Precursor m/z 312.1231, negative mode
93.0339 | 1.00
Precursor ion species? [M-H]-. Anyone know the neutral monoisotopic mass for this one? 313.1314. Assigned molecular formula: C18H19NO4. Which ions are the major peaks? 93.0339 C6H5O-. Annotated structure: c1cccc(OCCC(=O)Nc2cccc(C(=O)OCC)c2)c1. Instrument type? Orbitrap ID-X. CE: NCE 20%.
